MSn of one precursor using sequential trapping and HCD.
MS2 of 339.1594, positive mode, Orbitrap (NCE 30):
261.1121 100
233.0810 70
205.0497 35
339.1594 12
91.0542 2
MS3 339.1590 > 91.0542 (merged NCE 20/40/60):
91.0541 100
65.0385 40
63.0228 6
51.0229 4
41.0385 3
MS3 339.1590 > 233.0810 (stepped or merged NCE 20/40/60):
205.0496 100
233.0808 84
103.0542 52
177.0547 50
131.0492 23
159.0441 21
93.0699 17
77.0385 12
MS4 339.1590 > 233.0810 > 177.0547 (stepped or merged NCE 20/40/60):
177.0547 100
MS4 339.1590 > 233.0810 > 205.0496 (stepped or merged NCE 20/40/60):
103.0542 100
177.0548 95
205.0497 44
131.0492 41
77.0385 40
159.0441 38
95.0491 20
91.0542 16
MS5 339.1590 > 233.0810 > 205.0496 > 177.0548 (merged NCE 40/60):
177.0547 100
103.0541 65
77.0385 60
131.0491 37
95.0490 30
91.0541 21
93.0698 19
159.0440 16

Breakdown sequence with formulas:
C21H23O4+ -(C14H16O4)-> C7H7+
C21H23O4+ -(C8H10)-> C13H13O4+ -(C3H4O)-> C10H9O3+
C21H23O4+ -(C8H10)-> C13H13O4+ -(C2H4)-> C11H9O4+ -(CO)-> C10H9O3+
Question: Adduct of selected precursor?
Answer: [M+H]+
Question: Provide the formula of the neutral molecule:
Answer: C21H22O4
Question: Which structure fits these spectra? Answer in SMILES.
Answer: c1(OCC)ccc2c(C)c(Cc3ccccc3)c(=O)oc2c1OCC
